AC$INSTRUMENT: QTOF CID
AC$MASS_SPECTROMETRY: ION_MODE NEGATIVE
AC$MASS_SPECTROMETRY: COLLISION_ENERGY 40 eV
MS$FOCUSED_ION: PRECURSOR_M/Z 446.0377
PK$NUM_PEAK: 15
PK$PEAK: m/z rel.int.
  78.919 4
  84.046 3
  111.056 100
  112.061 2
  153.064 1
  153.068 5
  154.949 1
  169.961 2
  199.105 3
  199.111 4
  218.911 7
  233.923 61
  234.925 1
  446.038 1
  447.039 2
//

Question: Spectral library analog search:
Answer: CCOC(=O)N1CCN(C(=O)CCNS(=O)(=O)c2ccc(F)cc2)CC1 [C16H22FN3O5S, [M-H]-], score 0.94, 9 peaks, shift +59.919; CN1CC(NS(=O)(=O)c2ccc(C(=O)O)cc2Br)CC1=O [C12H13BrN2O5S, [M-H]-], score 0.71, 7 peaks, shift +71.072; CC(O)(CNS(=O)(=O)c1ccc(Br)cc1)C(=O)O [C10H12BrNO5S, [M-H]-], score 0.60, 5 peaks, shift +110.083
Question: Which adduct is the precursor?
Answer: [M-H]-
Question: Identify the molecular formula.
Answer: C16H22BrN3O5S
Question: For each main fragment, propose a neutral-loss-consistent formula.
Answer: 233.923 C6H5BrNO2S-; 218.911 C6H4BrO2S-; 153.068 C7H9N2O2-; 111.056 C5H7N2O-; 78.919 Br-
Question: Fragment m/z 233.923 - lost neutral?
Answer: C10H16N2O3
Question: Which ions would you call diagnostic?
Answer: 78.919 = bromide
Question: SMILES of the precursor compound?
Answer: CCOC(=O)N1CCN(C(=O)CCNS(=O)(=O)c2ccc(Br)cc2)CC1
